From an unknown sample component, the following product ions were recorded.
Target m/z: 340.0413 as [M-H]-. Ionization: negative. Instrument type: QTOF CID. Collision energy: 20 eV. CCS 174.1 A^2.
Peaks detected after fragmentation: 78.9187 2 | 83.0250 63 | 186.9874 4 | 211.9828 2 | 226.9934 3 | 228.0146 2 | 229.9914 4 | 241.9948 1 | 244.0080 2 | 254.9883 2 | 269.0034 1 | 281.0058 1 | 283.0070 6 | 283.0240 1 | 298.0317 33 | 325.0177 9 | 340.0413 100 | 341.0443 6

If [M-H]- is correct, the neutral compound is 340.0413 + 1.0073 = 341.0486 Da.
Elemental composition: C12H16BrN5O2, -0.5 ppm, RDBE 7.
The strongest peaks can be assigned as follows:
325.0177 C11H12BrN5O2-, loss of a methyl radical (CH3)
298.0317 C10H13BrN5O-, loss of C2H2O
229.9914 C7H9BrN3O-, loss of C5H6N2O
186.9874 C6H8BrN2-, loss of C6H7N3O2
83.0250 C3H3N2O-, loss of C9H12BrN3O
ID: Cc1nc(CN(C)C(=O)c2[nH]nc(C(C)C)c2Br)no1  FORMULA: C12H16BrN5O2
